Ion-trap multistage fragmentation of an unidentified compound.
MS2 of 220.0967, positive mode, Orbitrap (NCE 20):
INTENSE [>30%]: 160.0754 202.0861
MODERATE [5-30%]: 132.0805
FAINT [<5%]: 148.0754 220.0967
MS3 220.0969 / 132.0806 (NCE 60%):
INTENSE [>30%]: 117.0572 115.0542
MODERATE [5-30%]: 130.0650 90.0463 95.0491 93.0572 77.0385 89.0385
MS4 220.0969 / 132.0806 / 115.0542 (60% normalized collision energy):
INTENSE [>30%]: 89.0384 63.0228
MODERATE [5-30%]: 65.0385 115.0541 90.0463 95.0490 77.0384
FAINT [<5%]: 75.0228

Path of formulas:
C12H14NO3+, minus C3H4O3 gives C9H10N+, minus H3N gives C9H7+
- Adduct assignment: [M+H]+
- What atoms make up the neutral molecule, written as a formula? C12H13NO3
- SMILES: O=C(O)CCN1C(=O)CCc2ccccc21
